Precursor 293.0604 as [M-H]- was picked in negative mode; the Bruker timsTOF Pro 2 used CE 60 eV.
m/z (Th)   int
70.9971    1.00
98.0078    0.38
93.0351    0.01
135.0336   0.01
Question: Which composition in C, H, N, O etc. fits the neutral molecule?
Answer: C13H14N2O4S
Question: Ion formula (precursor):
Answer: C13H13N2O4S-
Question: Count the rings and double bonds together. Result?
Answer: 8
Question: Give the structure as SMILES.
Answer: Cc1ncsc1C(=O)N(C)Cc1cc(C(=O)O)c(C)o1
